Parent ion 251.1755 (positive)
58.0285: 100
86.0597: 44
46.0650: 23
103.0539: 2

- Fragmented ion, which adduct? [M+H]+
- Computed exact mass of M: 250.1681
- Formula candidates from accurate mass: C14H22N2O2 (+0.4 ppm), C7H22N8S (-2.4 ppm), C9H23ClN6 (+3.8 ppm), C11H23FN2O3 (-4.2 ppm)
- What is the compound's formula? C14H22N2O2
- Determine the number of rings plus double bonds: 5
- Identified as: rivastigmine
- Elucidated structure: CCN(C)C(=O)Oc1cccc(C(C)N(C)C)c1
- MS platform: Orbitrap ID-X
- Which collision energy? NCE 60
